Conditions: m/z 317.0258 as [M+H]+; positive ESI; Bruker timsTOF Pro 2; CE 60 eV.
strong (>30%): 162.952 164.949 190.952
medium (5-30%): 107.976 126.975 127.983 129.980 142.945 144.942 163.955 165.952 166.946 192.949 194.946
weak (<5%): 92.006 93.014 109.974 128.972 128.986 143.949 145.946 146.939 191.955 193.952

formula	C13H11Cl2FN2O2
groups	amide, benzene ring, aryl fluoride, aryl chloride
smiles	Cc1cc(CN(C)C(=O)c2cc(F)c(Cl)cc2Cl)no1
